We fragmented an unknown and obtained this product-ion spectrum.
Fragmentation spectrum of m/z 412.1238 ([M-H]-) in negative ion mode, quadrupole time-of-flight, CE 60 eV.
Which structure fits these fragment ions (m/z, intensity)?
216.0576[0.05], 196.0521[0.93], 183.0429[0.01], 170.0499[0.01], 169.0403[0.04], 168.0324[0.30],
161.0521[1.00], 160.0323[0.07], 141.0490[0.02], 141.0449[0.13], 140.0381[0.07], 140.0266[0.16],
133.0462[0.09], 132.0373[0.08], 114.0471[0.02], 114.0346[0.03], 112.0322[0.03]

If [M-H]- is correct, the neutral compound is 412.1238 + 1.0073 = 413.1311 Da.
The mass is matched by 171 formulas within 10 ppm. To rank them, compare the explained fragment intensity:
C17H18F3N5O4 0.0 ppm, 100%
C15H21ClFN9S -0.6 ppm, 100%
C22H21ClFN3O2 +1.1 ppm, 100%
C18H22F2N3O4P -1.3 ppm, 100%
Coverage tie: C22H21ClFN3O2 and C17H18F3N5O4. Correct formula C22H21ClFN3O2, mass error +1.1 ppm, RDBE 13.
Fragment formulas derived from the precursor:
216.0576 C11H7FN3O-, loss of C11H13ClO
196.0521 C11H6N3O-, loss of C11H14ClFO
169.0403 C10H5N2O-, loss of C12H15ClFNO
161.0521 C9H6FN2-, loss of C13H14ClNO2
141.0449 C9H5N2-, loss of C13H15ClFNO2
Annotation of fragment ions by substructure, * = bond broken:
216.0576 *CNC(=O)c1c[nH]nc1-c1ccccc1F
196.0521 *CNC(=O)c1c[nH]nc1-c1ccccc1*
169.0403 *C(=O)c1c[nH]nc1-c1ccccc1*
161.0521 *c1c[nH]nc1-c1ccccc1F
Spectrum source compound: c1c(Cl)cccc1C1(CNC(=O)c2c[nH]nc2-c2ccccc2F)CCOCC1, C22H21ClFN3O2.
